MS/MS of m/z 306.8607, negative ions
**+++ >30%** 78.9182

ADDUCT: [M-H]-
FORMULA: C8H6Br2O3
DIAGNOSTIC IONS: 78.9182 = bromide
CLASS: Benzenoids > Benzene and substituted derivatives
SMILES: COc1c(Br)cc(C(=O)O)cc1Br
NAME: 3,5-dibromo-4-methoxybenzoic acid
INSTRUMENT: Orbitrap ID-X
COLLISION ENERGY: NCE 30%
